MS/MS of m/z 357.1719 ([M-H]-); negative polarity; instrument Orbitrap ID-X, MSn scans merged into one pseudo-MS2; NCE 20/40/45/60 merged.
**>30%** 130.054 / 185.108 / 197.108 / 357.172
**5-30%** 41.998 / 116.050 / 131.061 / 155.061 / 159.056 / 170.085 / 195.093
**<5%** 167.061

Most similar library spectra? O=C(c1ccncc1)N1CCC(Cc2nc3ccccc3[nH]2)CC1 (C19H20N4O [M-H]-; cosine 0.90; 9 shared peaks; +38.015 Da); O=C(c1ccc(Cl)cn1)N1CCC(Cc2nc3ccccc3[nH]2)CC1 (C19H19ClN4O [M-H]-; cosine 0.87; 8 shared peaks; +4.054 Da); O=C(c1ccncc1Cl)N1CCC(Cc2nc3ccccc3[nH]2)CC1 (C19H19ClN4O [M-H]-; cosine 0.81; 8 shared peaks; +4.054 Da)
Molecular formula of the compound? C22H22N4O
Functional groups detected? amide; nitrile; benzene ring; piperidine; imidazole
Compound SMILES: N1(C(=O)c2ccc(C#N)cc2C)CCC(Cc2nc3ccccc3[nH]2)CC1
